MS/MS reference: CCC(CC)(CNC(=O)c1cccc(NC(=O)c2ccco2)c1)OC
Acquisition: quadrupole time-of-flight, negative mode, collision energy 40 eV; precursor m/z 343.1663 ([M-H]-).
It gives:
over 30%	118.029 [C7H4NO-]	161.036 [C8H5N2O2-]	243.114 [C14H15N2O2-]	275.140 [C15H19N2O3-]
5 to 30%	124.076 [C7H10NO-]	343.167 [C19H23N2O4-]
up to 5%	67.019 [C4H3O-]	92.050 [C6H6N-]	96.082 [C6H10N-]
